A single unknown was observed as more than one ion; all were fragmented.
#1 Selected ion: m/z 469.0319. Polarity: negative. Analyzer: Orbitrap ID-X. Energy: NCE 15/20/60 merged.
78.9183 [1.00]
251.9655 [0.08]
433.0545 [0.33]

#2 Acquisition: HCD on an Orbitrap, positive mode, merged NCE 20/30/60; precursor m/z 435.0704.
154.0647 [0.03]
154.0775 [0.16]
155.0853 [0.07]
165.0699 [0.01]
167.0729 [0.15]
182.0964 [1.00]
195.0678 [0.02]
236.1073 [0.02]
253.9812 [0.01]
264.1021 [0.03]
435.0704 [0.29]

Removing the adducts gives 434.0625 from 469.0319 as [M+Cl]-, 434.0631 from 435.0704 as [M+H]+.
Determine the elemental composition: C23H19BrN2O2
Major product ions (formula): from the [M+H]+ precursor, 264.1021 C17H14NO2+; 182.0964 C13H12N+; 167.0729 C12H9N+; 155.0853 C12H11+; 154.0775 C12H10+
Predicted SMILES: c1cc(N2CC(C(=O)Nc3ccccc3Br)CC2=O)c2cccc3c2c1CC3
